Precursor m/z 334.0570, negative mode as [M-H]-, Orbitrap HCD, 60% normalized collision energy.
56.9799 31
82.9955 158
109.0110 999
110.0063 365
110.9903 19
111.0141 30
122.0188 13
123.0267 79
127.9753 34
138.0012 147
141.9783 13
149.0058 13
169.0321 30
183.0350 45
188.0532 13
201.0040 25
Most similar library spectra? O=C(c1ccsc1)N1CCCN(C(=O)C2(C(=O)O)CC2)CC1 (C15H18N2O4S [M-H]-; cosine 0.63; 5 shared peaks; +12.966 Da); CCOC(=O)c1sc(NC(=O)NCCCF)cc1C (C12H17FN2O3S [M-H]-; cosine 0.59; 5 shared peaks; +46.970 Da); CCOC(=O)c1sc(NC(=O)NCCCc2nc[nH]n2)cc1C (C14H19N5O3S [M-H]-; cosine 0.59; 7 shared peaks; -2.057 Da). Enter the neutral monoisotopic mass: 335.0650. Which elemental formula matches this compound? C16H17NO3S2. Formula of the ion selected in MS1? C16H16NO3S2-. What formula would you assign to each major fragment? 183.0350 C8H9NO2S-; 138.0012 C6H4NOS-; 123.0267 C7H7S-; 111.0141 C5H5NS-; 110.0063 C5H4NS-; 109.0110 C6H5S-; 56.9799 C2HS-. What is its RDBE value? 9. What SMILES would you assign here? CCOC(=O)c1sc(NC(=O)CSc2ccccc2)cc1C.
